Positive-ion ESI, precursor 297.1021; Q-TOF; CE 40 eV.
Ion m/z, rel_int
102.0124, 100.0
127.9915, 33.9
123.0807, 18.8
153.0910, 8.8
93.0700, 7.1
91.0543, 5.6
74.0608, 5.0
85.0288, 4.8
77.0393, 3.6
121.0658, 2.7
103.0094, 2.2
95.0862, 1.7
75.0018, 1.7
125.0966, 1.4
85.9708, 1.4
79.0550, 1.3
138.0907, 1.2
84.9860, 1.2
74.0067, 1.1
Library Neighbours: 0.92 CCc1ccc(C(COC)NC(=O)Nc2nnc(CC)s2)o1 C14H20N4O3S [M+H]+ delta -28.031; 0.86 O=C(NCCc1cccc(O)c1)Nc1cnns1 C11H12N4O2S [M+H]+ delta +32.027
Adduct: [M+H]+
Neutral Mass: 296.0943
Candidate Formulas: C12H16N4O3S (+1.7 ppm), C8H15F2N6O2P (-4.7 ppm), C18H17O2P (-6.1 ppm); 42 CHNOPSFCl formulas within 10 ppm
Formula: C12H16N4O3S
Smiles: CCc1ccc(C(COC)NC(=O)Nc2nncs2)o1
Name: 3-[1-(5-ethylfuran-2-yl)-2-methoxyethyl]-1-(1,3,4-thiadiazol-2-yl)urea
